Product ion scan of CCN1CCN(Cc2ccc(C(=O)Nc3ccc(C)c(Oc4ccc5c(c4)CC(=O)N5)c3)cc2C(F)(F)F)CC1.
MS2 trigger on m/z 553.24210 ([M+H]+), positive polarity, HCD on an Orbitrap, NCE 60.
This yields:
+++ over 30%:
72.08052 [C4H10N+] 58.06495 [C3H8N+]
++ 5 to 30%:
99.09143 [C5H11N2+] 187.03672 [C9H6F3O+] 56.04933 [C3H6N+] 113.10713 [C6H13N2+] 236.07099 [C15H10NO2+] 84.08056 [C5H10N+] 57.05713 [C3H7N+] 71.07270 [C4H9N+]
+ up to 5%:
112.09922 [C6H12N2+] 44.04940 [C2H6N+]
